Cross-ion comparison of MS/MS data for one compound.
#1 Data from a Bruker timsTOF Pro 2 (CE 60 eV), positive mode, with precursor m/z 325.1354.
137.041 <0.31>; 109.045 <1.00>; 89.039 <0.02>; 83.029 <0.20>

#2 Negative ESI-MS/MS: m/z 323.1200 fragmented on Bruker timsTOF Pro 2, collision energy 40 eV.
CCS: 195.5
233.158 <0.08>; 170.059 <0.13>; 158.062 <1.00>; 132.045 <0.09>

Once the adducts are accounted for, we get 324.1281 from 325.1354 as [M+H]+; 324.1273 from 323.1200 as [M-H]-.
Formula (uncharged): C19H17FN2O2
Formula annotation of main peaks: from the [M-H]- precursor, 132.045 C8H6NO-
Deduced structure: C1CN(C(=O)c2ccc(CF)cc2)CC12C(=O)Nc1ccccc12
